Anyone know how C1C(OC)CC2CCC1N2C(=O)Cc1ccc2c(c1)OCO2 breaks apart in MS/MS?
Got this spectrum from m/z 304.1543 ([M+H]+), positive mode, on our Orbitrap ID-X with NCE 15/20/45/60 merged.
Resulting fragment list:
big peaks	304.1543
mid-size peaks	67.0539,68.0491,84.0804,91.0539,93.0695,135.0437,140.1066,142.1223
small peaks	123.0801
